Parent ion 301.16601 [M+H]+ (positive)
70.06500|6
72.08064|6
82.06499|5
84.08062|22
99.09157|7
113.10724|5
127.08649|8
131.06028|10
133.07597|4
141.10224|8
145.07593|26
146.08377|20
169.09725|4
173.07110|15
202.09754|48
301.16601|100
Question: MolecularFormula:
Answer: C16H20N4O2
Question: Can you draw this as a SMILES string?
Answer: Cc1nc2ccccc2n1CC(=O)N1CC(=O)NCC1(C)C
Question: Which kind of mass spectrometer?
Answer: Orbitrap ID-X
Question: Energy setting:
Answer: stepped or merged NCE 20/45/60
